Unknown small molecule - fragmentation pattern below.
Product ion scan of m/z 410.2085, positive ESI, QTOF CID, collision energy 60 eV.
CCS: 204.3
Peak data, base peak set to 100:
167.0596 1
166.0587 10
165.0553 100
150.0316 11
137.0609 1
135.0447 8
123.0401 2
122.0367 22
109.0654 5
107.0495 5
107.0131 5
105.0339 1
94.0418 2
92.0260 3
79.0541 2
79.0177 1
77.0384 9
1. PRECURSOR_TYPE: [M+H]+
2. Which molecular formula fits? C23H27N3O4
3. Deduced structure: COc1ccc(C(=O)N2CCN(C3CCc4ccccc4NC3=O)CC2)c(OC)c1
4. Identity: 3-[4-(2,4-dimethoxybenzoyl)piperazin-1-yl]-2,3,4,5-tetrahydro-1H-1-benzazepin-2-one
